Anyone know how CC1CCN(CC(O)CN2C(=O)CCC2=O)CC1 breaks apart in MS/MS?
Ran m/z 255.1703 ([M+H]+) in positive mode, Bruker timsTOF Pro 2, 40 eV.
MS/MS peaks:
72.045 = 4 / 74.061 = 2 / 84.045 = 4 / 94.066 = 13 / 96.045 = 4 / 96.081 = 26 / 100.040 = 29 / 110.061 = 5 / 112.040 = 4 / 112.113 = 4 / 138.056 = 9 / 138.128 = 100 / 156.066 = 14 / 255.171 = 3
CCS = 158.5
